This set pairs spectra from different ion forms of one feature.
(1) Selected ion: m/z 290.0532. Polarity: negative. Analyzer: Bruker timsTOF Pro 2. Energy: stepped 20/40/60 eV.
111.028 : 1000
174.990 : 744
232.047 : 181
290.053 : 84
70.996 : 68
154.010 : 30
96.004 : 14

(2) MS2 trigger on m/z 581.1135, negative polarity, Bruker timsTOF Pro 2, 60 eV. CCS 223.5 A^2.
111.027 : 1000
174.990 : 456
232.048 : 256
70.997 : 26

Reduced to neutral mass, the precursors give 291.0605 from 290.0532 as [M-H]-, 291.0604 from 581.1135 as [2M-H]-.
1. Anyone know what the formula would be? C11H17NO4S2
2. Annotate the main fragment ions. from the [M-H]- precursor, 232.047 C9H14NO2S2-; 174.990 C6H7O2S2-; 111.028 C6H7S-
3. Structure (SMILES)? Cc1cc(C)c(S(=O)(=O)N(CC(=O)O)C(C)C)s1
